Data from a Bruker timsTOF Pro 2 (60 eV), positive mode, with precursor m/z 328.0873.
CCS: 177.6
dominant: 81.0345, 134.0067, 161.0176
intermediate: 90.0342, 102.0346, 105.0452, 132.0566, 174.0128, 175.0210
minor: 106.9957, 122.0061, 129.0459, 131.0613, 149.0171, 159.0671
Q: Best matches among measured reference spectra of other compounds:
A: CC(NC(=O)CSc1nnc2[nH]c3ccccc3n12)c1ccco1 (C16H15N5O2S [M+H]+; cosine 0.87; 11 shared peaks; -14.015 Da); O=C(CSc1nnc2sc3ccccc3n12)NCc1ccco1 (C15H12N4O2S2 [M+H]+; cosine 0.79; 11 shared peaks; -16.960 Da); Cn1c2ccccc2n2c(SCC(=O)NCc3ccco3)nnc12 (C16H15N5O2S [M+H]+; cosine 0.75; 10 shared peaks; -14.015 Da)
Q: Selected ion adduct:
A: [M+H]+
Q: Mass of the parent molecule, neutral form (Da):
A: 327.0790
Q: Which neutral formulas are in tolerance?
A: C10H16F3N5S2 (+0.3 ppm), C13H18N3O3PS (-1.9 ppm), C15H13N5O2S (+3.1 ppm), C14H15ClF5N (-4.0 ppm), C12H19F2NO3S2 (+7.9 ppm); 73 CHNOPSFCl formulas within 10 ppm
Q: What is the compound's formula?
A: C15H13N5O2S
Q: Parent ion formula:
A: C15H14N5O2S+
Q: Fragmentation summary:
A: 174.0128 C8H4N3S+; 122.0061 C6H4NS+; 90.0342 C6H4N+; 81.0345 C5H5O+
Q: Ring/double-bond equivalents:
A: 12
Q: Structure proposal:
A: c1ccc2c(c1)[nH]c1nnc(SCC(=O)NCc3ccco3)n12
